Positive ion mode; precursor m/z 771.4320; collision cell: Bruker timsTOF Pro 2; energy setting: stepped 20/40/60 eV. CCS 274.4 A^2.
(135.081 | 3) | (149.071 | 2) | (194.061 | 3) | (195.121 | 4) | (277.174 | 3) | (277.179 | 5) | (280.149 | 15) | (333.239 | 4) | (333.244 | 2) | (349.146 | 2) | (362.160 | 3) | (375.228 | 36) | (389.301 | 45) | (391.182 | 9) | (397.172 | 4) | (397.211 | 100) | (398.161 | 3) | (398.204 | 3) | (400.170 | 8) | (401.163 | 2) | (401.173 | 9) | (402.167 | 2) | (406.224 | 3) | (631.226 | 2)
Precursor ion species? [2M+Na]+. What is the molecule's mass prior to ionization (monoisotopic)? 374.2206. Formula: C21H30N2O4. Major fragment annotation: 397.211 C21H30N2NaO4+, 135.081 C9H11O+. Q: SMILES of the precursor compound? CCOc1ccc(C2CC2NC(=O)N2CCOC3(CCOCC3)CC2)cc1.
